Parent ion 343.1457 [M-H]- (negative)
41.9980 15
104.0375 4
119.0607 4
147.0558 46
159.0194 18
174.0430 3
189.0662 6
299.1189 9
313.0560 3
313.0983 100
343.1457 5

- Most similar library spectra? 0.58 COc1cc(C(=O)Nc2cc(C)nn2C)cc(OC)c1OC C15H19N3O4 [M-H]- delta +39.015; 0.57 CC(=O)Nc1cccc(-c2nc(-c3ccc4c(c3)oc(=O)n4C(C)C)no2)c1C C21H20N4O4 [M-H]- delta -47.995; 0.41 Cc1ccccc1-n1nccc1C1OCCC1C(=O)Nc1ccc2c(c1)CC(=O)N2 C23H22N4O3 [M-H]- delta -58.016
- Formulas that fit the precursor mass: C15H20N8S (-0.5 ppm), C22H20N2O2 (+1.4 ppm), C10H23F2N6O3P (-2.2 ppm), C12H18F2N8O2 (+2.6 ppm); 32 CHNOPSFCl formulas within 5 ppm
- Provide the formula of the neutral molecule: C22H20N2O2
- Assign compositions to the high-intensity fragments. 313.0983 C20H13N2O2-; 299.1189 C20H15N2O-; 189.0662 C10H9N2O2-; 147.0558 C8H7N2O-; 41.9980 CNO-
- Diagnostic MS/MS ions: 41.9980 = cyanate
- Connectivity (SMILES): CC(=O)N(C)c1ccc(NC(=O)c2ccc(-c3ccccc3)cc2)cc1
- MS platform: Orbitrap ID-X
- Energy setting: NCE 60
